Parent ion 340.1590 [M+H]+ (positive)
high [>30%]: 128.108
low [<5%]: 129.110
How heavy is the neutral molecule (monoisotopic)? 339.1507. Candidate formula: C15H19F2N5O2. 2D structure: c1cc(OC(F)F)ccc1-n1nnnc1CN1CCCCC1CO. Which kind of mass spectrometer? Bruker timsTOF Pro 2. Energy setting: 20 eV.
